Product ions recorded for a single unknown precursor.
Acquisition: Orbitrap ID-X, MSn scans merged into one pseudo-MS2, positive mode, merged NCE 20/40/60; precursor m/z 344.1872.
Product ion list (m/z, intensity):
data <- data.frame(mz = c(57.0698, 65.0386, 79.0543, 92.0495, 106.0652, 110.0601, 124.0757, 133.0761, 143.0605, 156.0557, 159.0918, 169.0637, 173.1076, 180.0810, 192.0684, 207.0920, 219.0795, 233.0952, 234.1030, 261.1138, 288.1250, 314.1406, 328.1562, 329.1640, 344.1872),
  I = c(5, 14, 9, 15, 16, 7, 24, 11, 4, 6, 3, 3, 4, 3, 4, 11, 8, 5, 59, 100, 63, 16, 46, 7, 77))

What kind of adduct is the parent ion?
[M+H]+
Neutral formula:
C21H21N5
What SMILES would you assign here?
Cc1cccc(-c2[nH]c(C(C)(C)C)nc2-c2ccc3nccnc3c2)n1
